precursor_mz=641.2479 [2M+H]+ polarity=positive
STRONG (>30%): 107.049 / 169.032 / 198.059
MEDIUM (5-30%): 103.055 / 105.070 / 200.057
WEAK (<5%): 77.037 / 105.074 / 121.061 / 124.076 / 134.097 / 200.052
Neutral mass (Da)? 320.1195. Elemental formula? C16H20N2O3S. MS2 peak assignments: 198.059 C9H12NO2S+, 169.032 C8H9O2S+, 107.049 C7H7O+. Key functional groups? phenol; secondary amine; sulfonamide; benzene ring. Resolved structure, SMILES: CNS(=O)(=O)c1cccc(C(C)NCc2cccc(O)c2)c1. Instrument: Bruker timsTOF Pro 2. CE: 60 eV. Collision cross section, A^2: 233.6.
